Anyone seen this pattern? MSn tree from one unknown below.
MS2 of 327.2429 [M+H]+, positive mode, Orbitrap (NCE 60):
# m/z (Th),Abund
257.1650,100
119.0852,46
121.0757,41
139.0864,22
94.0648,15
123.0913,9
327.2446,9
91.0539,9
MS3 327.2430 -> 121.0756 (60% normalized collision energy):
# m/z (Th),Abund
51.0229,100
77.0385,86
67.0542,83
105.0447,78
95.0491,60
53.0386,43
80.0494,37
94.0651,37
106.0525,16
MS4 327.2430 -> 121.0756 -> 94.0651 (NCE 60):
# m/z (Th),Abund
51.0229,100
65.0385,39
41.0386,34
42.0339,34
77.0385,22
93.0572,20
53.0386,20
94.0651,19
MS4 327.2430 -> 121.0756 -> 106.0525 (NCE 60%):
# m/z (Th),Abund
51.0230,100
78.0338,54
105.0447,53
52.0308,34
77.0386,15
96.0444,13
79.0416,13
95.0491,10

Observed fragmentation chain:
C21H31N2O+ -(C14H22O)-> C7H9N2+ -(CHN)-> C6H8N+
C21H31N2O+ -(C14H22O)-> C7H9N2+ -(CH3)-> C6H6N2+
{"formula": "C21H30N2O", "class": "Organooxygen compounds / Ethers", "smiles": "CCC(CC)Nc1cc(C)nc(Oc2c(C)cc(C)cc2C)c1C"}
